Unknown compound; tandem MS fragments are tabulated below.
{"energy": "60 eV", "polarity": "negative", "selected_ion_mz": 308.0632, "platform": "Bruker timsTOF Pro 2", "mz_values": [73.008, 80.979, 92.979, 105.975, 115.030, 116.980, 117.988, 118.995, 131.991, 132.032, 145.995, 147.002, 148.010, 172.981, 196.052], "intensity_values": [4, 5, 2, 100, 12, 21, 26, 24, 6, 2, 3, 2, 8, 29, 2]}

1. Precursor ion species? [M-H]-
2. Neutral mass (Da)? 309.0703
3. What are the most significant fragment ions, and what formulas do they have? 172.981 C8HN2OS-, 148.010 C7H4N2S-, 131.991 C7H2NS-, 80.979 C4HS-
4. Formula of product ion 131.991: C7H2NS-
5. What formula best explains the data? C14H16ClN3OS
6. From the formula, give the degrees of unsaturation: 8
7. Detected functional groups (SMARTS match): amide; piperidine; thiophene; pyrazole; aryl chloride
8. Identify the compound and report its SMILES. CC1CCN(C(=O)c2c[nH]nc2-c2ccc(Cl)s2)CC1
